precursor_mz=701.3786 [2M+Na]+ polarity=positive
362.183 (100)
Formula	C20H25N3O2
Fragments	362.183 C20H25N3NaO2+
Instrument	Bruker timsTOF Pro 2
Collision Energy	20 eV
Ccs	263.9
